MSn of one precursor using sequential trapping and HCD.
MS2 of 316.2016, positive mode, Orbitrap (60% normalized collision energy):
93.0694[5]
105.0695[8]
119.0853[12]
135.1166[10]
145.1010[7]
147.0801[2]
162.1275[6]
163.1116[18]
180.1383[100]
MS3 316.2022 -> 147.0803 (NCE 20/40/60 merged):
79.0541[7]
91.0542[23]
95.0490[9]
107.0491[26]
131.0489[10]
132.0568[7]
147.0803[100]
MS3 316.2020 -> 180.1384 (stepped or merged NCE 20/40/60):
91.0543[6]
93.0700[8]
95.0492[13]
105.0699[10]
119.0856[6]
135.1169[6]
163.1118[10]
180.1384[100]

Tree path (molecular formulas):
C18H26N3O2+ -(C8H15N3O)-> C10H11O+
C18H26N3O2+ -(C7H8N2O)-> C11H18NO+
Q: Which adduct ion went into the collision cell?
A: [M+H]+
Q: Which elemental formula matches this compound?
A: C18H25N3O2
Q: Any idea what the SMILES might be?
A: N#CC1CC2CC2N1C(=O)C(N)C12CC3CC(CC(O)(C3)C1)C2
Q: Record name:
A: Saxagliptin
